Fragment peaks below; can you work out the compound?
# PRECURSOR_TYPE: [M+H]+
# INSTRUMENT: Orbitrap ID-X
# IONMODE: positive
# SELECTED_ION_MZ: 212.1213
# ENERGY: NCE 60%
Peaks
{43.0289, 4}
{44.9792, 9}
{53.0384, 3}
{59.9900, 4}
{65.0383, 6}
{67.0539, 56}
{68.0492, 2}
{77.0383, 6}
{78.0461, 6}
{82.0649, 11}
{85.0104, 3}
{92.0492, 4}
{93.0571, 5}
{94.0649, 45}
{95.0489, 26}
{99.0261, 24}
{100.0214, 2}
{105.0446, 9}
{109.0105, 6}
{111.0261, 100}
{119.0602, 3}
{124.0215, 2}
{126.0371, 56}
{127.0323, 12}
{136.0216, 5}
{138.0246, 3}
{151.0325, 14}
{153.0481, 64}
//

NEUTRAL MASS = 211.1143
PRECURSOR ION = C10H18N3S+
FRAGMENTS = 153.0481 C7H9N2S+, 151.0325 C7H7N2S+, 127.0323 C5H7N2S+, 126.0371 C6H8NS+, 67.0539 C5H7+
FORMULA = C10H17N3S
RDBE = 4
CLASS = Organic nitrogen compounds > Organonitrogen compounds > Amines
GROUPS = secondary amine; aniline nitrogen; thiazole
NAME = pramipexole
SMILES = CCCNC1CCc2nc(N)sc2C1
